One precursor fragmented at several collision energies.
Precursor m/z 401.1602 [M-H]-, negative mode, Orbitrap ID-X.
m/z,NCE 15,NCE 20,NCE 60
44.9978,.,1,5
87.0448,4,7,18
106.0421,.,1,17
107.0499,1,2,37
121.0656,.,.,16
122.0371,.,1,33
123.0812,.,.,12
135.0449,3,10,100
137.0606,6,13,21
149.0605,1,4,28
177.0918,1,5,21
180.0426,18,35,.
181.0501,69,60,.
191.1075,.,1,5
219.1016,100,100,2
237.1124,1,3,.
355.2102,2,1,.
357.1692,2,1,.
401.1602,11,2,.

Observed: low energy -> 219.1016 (C13H15O3-) base peak; high energy -> 135.0449 (C8H7O2-) base peak.
formula	C22H26O7
class	Organoheterocyclic compounds > Azaphilones
smiles	CCCC1=CC2=C(CO1)C(=O)C(C)(OC(=O)c1c(C)cc(OC)cc1O)C(O)C2
